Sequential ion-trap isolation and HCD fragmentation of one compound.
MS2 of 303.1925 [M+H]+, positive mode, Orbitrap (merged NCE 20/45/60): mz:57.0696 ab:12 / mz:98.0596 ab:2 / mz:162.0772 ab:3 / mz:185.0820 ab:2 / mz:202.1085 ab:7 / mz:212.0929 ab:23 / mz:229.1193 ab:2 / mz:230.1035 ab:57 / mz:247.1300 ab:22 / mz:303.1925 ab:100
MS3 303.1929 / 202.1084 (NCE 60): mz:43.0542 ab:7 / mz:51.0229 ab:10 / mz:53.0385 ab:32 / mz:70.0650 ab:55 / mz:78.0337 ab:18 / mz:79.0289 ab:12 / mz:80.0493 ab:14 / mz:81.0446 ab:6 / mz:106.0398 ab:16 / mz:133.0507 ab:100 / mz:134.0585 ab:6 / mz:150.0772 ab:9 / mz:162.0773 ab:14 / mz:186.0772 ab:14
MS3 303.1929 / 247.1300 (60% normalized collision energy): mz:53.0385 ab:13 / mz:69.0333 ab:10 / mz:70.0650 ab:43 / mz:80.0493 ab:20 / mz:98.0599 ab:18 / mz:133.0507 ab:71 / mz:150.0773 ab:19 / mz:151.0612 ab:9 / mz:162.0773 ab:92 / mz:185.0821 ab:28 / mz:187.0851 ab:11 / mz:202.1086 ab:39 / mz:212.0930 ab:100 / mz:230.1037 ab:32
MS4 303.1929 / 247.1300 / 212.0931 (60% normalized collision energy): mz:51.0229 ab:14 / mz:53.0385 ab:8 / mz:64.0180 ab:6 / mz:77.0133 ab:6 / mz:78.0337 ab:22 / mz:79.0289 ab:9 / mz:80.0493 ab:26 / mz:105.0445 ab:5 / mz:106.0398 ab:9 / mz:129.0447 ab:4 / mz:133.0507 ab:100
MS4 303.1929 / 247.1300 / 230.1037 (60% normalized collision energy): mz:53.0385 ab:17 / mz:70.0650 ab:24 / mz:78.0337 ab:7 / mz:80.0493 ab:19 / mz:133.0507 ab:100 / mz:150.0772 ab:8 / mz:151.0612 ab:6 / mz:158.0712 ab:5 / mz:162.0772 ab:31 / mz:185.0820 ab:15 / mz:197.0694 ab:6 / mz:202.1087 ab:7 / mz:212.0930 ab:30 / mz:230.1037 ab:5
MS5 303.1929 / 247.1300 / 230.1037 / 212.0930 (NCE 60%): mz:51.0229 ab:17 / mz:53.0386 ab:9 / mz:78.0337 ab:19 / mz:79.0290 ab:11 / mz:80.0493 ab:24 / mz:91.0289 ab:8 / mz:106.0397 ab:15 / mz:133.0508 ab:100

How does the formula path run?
C15H23N6O+, minus C5H11NO gives C10H12N5+
C15H23N6O+, minus C4H8 gives C11H15N6O+, minus H5NO gives C11H10N5+
C15H23N6O+, minus C4H8 gives C11H15N6O+, minus H3N gives C11H12N5O+, minus H2O gives C11H10N5+
Neutral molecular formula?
C15H22N6O
SMILES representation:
Cn1ncc2c(N3CCC(C(=O)NC(C)(C)C)C3)ncnc21
